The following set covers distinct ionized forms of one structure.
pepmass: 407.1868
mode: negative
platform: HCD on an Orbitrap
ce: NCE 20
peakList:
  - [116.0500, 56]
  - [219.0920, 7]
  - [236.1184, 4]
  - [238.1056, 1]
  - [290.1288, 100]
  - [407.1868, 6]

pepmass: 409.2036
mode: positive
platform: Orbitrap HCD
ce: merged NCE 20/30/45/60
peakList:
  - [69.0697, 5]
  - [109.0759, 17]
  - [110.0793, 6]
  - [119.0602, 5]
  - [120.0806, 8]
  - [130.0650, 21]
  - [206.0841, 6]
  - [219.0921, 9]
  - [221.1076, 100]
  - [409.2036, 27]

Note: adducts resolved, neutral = 408.1941 from 407.1868 as [M-H]-; 408.1963 from 409.2036 as [M+H]+.
FORMULA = C26H24N4O
FRAGMENTS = from the [M-H]- precursor, 290.1288 C18H16N3O-, 236.1184 C15H14N3-, 219.0920 C15H11N2-, 116.0500 C8H6N-
SMILES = O=C(CCn1ccc2ccccc21)NC(Cc1ccccc1)c1nc2ccccc2[nH]1
